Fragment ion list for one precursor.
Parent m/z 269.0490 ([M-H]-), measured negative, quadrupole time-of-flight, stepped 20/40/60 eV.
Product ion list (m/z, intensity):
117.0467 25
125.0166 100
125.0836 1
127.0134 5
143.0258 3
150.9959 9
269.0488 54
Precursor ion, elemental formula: C15H10ClN2O-
Major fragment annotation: 150.9959 C8H4ClO-; 143.0258 C8H3N2O-; 125.0166 C7H6Cl-; 117.0467 C7H5N2-
Formula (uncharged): C15H11ClN2O
Double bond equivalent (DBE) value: 11
Propose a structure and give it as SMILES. C(#N)c1ccc(NC(=O)Cc2ccc(Cl)cc2)cc1
